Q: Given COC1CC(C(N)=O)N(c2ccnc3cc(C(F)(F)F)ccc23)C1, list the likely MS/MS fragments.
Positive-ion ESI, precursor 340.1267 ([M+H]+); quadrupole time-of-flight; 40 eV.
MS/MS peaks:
<peaks>
169.077(11) "C11H9N2+"
211.061(37)
225.063(14) "C11H8F3N2+"
237.064(100) "C12H8F3N2+"
238.071(81) "C12H9F3N2+"
265.095(12) "C14H12F3N2+"
269.090(57) "C13H12F3N2O+"
340.127(64) "C16H17F3N3O2+"
</peaks>
